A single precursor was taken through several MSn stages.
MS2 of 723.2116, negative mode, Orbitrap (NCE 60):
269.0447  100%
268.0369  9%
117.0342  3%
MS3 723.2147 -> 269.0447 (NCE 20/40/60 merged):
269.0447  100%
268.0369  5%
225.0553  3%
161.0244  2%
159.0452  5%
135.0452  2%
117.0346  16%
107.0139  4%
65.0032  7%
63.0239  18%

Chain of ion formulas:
C33H39O18- -(C18H30O13)-> C15H9O5-
1. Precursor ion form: [M-H]-
2. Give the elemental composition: C33H40O18
3. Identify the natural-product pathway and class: Shikimates and Phenylpropanoids / Flavonoids / Flavones
4. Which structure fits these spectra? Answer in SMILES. CC1OC(OCC2OC(Oc3cc(O)c4c(=O)cc(-c5ccc(O)cc5)oc4c3)C(OC3OC(C)C(O)C(O)C3O)C(O)C2O)C(O)C(O)C1O
5. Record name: Ligustroflavone
